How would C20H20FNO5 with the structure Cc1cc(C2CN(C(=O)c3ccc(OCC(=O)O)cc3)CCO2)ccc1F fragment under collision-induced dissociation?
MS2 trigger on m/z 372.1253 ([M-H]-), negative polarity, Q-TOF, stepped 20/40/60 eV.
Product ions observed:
+++ (>30%): 314.121 [C18H17FNO3-]
++ (5-30%): 164.087 [C10H11FN-], 372.126 [C20H19FNO5-]
+ (<5%): 92.027 [C6H4O-], 93.035 [C6H5O-]
